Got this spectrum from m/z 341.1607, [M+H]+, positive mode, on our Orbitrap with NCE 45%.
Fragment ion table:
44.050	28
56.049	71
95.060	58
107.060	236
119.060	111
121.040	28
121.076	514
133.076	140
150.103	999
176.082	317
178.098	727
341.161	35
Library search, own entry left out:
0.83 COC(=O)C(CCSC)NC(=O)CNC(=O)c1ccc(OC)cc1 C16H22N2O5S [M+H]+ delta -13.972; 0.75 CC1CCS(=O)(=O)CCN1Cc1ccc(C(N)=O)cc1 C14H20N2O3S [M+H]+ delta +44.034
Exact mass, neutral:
340.1535
Which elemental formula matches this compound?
C18H20N4O3
What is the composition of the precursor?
C18H21N4O3+
Assigned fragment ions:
178.098 C9H12N3O+, 150.103 C8H12N3+, 121.076 C7H9N2+
Number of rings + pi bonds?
11
Please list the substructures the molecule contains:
lactam, urea, benzene ring, pyridine, piperazine
SMILES:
n1cccc(N2CCN(C(=O)Nc3ccc(OCC)cc3)CC2=O)c1
